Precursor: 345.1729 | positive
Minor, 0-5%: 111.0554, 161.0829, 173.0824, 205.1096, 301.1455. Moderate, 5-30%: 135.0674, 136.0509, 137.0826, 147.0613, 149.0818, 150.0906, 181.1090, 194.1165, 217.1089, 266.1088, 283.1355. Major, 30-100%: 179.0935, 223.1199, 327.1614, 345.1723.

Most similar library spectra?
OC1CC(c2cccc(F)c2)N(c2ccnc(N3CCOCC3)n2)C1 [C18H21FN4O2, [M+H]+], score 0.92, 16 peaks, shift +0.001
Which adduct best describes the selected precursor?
[M+H]+
Molecular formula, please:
C18H21FN4O2
Top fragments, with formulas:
327.1614 C18H20FN4O+, 283.1355 C16H16FN4+, 266.1088 C16H13FN3+, 223.1199 C10H15N4O2+, 217.1089 C11H13N4O+, 147.0613 C10H8F+, 137.0826 C6H9N4+, 136.0509 C6H6N3O+
Which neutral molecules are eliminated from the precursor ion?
H2O (water) to 327.1614
Identify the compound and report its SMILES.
OC1CC(c2ccc(F)cc2)N(c2ccnc(N3CCOCC3)n2)C1
Instrument:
Bruker timsTOF Pro 2
Which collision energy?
40 eV
Collision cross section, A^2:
184.6
